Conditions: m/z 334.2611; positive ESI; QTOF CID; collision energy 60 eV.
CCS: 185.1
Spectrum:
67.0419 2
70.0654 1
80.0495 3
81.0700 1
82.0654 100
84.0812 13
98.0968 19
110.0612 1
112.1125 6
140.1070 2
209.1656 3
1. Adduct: [M+H]+
2. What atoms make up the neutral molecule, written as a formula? C18H31N5O
3. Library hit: 1-(2-methylpiperidin-1-yl)-2-{2-[4-(2-methylpropyl)-4H-1,2,4-triazol-3-yl]pyrrolidin-1-yl}ethan-1-one
4. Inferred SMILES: CC(C)Cn1cnnc1C1CCCN1CC(=O)N1CCCCC1C
